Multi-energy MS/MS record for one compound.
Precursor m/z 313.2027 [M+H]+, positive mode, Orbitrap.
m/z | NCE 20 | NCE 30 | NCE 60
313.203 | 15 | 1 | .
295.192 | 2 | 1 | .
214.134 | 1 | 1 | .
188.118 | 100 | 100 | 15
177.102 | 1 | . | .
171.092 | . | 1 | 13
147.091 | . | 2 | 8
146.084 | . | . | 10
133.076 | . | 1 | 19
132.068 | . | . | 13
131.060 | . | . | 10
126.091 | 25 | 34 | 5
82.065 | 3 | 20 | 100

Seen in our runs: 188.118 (C11H14N3+) tops the low-energy scan, 82.065 (C5H8N+) tops the high-energy scan.
- Fragmentation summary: 188.118 C11H14N3+; 171.092 C11H11N2+; 126.091 C7H12NO+; 82.065 C5H8N+
- What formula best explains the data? C18H24N4O
- Structure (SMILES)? C1CNCC1CCC(=O)Nc1ccccc1-n1nc(C)cc1C
